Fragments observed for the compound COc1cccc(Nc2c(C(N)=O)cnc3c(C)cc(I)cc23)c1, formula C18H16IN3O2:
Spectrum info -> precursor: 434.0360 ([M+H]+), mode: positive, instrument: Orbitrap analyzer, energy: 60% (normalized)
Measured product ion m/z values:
**TALL** 290.105 247.087 275.082
**MEDIUM** 373.991 261.102 289.098 219.092 260.094
**SHORT** 259.086
